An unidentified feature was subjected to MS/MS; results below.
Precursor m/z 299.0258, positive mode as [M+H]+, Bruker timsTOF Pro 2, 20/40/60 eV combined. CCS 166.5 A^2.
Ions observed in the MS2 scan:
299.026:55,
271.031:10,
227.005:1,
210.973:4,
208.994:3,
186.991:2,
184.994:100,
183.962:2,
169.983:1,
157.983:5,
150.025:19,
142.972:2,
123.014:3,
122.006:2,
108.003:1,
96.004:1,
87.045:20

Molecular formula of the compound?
C12H11ClN2O3S
Proposed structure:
O=C(Nc1nc2cc(Cl)ccc2s1)C1COCCO1
Library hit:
N-(5-chloro-1,3-benzothiazol-2-yl)-1,4-dioxane-2-carboxamide
